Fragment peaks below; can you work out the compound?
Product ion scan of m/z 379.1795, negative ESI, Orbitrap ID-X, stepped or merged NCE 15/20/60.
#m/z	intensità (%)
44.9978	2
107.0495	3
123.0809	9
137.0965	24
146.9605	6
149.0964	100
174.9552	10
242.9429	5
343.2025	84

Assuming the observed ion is [M+Cl]-, M is 379.1795 - 34.9694 = 344.2101 Da.
Elemental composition C20H28N2O3 (+0.3 ppm, RDBE 8), picked from 15 formulas within 5 ppm.
The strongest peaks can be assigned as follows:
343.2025 C20H27N2O3-, loss of hydrogen chloride (ClH)
149.0964 C10H13O-, loss of C10H15ClN2O2
137.0965 C9H13O-, loss of C11H15ClN2O2
123.0809 C8H11O-, loss of C12H17ClN2O2
Record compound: N'-[(1Z)-3,3-dimethyl-5-oxocyclohexylidene]-2-[5-methyl-2-(propan-2-yl)phenoxy]acetohydrazide [C20H28N2O3] Cc1ccc(C(C)C)c(OCC(=O)NN=C2CC(=O)CC(C)(C)C2)c1
